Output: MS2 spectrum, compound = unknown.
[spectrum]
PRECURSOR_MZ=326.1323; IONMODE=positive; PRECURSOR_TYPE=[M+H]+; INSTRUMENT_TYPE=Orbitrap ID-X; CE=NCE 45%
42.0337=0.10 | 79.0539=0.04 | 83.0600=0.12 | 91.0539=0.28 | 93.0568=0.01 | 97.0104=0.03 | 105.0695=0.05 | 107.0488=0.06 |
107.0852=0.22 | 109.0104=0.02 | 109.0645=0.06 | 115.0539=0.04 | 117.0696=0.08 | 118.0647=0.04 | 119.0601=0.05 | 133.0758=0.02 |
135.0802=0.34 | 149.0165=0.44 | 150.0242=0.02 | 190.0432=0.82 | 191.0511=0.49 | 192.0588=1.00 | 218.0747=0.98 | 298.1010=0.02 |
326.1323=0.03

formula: C18H19N3OS
smiles: Cc1ccccc1OCCSc1nnc(C)n1-c1ccccc1
name: 2-methylphenyl2-[(5-methyl-4-phenyl-4H-1,2,4-triazol-3-yl)thio]ethylether
